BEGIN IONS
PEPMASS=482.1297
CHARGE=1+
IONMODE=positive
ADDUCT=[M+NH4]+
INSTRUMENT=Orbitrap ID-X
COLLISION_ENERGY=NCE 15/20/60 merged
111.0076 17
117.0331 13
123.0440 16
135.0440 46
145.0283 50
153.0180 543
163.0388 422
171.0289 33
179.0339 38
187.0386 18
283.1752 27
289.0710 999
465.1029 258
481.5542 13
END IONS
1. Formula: C21H20O12
2. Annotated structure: O=C1CC(c2ccc(O)c(O)c2)Oc2cc(OC3OC(C(=O)O)C(O)C(O)C3O)cc(O)c21
3. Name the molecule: Eriodictyol 7-O-glucuronide
